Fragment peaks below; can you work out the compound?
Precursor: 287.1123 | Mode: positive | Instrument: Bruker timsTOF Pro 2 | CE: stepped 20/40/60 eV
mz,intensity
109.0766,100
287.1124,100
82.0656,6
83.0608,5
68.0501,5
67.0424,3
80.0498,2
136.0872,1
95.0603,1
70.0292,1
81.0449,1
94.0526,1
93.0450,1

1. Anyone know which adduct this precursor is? [M+H]+
2. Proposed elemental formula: C12H13F3N4O
3. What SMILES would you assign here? CC(c1cnn(C)c1)c1nc(C2(C(F)(F)F)CC2)no1
4. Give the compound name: 5-[1-(1-methyl-1H-pyrazol-4-yl)ethyl]-3-[1-(trifluoromethyl)cyclopropyl]-1,2,4-oxadiazole
